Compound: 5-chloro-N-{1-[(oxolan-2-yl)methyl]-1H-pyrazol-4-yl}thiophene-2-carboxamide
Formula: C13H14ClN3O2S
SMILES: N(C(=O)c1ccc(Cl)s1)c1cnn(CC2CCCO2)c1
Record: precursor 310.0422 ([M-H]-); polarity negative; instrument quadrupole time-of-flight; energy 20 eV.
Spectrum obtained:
# m/z,intensity,Annotation
80.981,0.07,C4HS-
108.021,0.14,C4H2N3O-
116.957,1.00,C4H2ClS-
192.078,0.21,C9H10N3O2-
274.066,0.20,C13H12N3O2S-
310.043,0.93,C13H13ClN3O2S-
Ion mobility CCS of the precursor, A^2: 175.2
